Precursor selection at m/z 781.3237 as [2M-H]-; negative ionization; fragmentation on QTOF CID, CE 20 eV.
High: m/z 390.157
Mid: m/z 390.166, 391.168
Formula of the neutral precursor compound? C21H21N5O3
Formula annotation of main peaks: 390.157 C21H20N5O3-
